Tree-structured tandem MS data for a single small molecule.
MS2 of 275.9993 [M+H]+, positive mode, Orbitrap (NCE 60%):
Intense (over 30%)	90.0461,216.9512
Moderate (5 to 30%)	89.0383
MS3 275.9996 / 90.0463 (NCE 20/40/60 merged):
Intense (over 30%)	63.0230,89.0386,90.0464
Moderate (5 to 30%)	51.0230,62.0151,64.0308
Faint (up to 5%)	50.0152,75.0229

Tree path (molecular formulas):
C8H11IN3+, minus CH5IN3 gives C7H6+
{"formula": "C8H10IN3", "class": "Benzene and substituted derivatives / Halobenzenes", "name": "Iobenguane", "smiles": "NC(N)=NCc1cccc(I)c1"}
